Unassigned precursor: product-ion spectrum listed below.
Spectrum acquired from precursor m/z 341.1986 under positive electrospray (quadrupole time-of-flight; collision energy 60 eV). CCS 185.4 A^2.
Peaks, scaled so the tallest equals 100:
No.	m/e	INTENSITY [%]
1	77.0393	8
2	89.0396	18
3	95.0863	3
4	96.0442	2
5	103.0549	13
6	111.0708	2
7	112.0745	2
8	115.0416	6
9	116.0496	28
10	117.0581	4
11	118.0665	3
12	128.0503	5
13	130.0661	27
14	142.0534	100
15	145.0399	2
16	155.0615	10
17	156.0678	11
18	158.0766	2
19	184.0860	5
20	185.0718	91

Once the [M+H]+ adduct is accounted for, M = 341.1986 - 1.0073 = 340.1913 Da.
Accurate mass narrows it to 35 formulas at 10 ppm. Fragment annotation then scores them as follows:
C12H24N10S +2.1 ppm, 65%
C19H24N4O2 +4.1 ppm, 94%
C14H22F2N8 -6.5 ppm, 68%
C24H24N2 -7.7 ppm, 66%
C12H21FN10O +8.6 ppm, 65%
Discriminating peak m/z 185.0718: C19H24N4O2 explains as C11H9N2O+; C14H22F2N8 has no candidate.
C19H24N4O2 was retained as the molecular formula: +4.1 ppm, RDBE 10, best fragment agreement.
Peak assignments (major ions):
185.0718 C11H9N2O+, loss of C8H16N2O
156.0678 C10H8N2+, loss of C9H17N2O2
155.0615 C10H7N2+, loss of C9H18N2O2
142.0534 C9H6N2+, loss of C10H19N2O2
130.0661 C9H8N+, loss of C10H17N3O2
116.0496 C8H6N+, loss of C11H19N3O2
77.0393 C6H5+, loss of C13H20N4O2; phenyl
Pieces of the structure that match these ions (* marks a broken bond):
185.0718 *C(=O)c1cc(C)n(-c2ccccc2)n1
156.0678 *c1cc(C)n(-c2ccccc2)n1
155.0615 *c1cc(C)n(-c2ccccc2)n1
142.0534 *c1cc(*)n(-c2ccccc2)n1
Identified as N-(4,4-diethyl-2-oxopyrrolidin-3-yl)-5-methyl-1-phenyl-1H-pyrazole-3-carboxamide (C19H24N4O2); SMILES: CCC1(CC)CNC(=O)C1NC(=O)c1cc(C)n(-c2ccccc2)n1
